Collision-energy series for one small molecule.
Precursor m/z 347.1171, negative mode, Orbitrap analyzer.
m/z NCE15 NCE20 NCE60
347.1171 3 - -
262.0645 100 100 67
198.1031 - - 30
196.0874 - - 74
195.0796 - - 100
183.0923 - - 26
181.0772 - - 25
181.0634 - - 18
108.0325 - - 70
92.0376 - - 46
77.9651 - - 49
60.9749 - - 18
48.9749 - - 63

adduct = [M-H]-
fragments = 262.0645 C12H12N3O2S-, 181.0772 C12H9N2-, 92.0376 C5H4N2-, 77.9651 NO2S-, 48.9749 HOS-
formula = C16H20N4O3S
class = Pyridines and derivatives / Pyridinesulfonamides
smiles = Cc1cccc(Nc2ccncc2S(=O)(=O)NC(=O)NC(C)C)c1
name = Torasemide
